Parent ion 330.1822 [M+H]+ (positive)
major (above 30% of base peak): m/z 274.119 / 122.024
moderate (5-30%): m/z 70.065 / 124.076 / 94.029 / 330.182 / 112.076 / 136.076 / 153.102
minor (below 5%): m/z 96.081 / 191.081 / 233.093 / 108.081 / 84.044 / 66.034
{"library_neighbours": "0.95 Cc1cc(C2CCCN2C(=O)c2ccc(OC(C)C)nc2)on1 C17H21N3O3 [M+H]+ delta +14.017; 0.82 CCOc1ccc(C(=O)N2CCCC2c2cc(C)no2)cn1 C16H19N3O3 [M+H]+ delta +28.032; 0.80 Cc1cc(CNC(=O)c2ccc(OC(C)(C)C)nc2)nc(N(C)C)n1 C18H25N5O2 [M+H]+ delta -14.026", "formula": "C18H23N3O3", "diagnostic_ions": "70.065 = pyrrolinium (proline/pyrrolidine immonium)", "name": "5-[2-(3-methyl-1,2-oxazol-5-yl)pyrrolidine-1-carbonyl]-2-(2-methylpropoxy)pyridine", "smiles": "Cc1cc(C2CCCN2C(=O)c2ccc(OCC(C)C)nc2)on1", "instrument": "Bruker timsTOF Pro 2", "collision_energy": "stepped 20/40/60 eV", "ccs": "181.4"}
